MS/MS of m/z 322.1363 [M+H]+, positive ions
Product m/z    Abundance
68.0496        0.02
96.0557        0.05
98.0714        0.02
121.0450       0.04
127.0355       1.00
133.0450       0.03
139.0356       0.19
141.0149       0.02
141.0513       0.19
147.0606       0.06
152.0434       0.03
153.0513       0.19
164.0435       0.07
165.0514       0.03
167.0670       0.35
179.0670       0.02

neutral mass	321.1289
formula	C16H17F2N3O2
rdbe	9
smiles	Cn1cc(NC(=O)C2(c3ccc(F)cc3F)CCOCC2)cn1
instrument	Orbitrap ID-X
collision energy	60% (normalized)
